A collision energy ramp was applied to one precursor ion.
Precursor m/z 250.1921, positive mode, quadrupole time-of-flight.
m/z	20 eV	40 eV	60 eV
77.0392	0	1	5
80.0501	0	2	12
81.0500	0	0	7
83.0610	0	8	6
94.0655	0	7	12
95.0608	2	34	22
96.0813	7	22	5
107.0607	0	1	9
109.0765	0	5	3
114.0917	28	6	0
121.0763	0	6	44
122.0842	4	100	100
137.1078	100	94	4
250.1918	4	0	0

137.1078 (C8H13N2+) dominates at low energy and 122.0842 (C7H10N2+) at high energy.
Adduct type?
[M+H]+
Base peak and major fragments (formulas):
137.1078 C8H13N2+; 122.0842 C7H10N2+; 121.0763 C7H9N2+; 114.0917 C6H12NO+; 96.0813 C6H10N+; 94.0655 C6H8N+; 80.0501 C5H6N+
Elemental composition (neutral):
C14H23N3O
Give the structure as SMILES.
CC(C)(C)c1n[nH]cc1CN1CC(O)C2(CC2)C1
